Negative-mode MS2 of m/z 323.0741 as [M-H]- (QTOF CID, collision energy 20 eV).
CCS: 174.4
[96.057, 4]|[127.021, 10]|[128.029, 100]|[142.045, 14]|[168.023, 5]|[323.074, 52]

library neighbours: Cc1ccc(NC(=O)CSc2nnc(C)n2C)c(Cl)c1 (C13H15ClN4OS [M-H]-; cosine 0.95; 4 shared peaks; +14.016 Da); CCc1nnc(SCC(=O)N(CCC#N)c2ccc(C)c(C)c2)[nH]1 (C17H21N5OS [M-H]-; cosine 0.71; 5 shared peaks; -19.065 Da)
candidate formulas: C6H19Cl2FN8S (-0.2 ppm), C14H17ClN4OS (+0.7 ppm), C7H19F2N4O4PS (-5.8 ppm), C13H14FN4O3P (+8.1 ppm), C13H22FO2PS2 (+9.5 ppm); 83 CHNOPSFCl formulas within 10 ppm
formula: C14H17ClN4OS
groups: amide; thioether; benzene ring; aryl chloride
smiles: c1(Cl)cc(C)cc(C)c1NC(=O)CSc1nnc(C)n1C
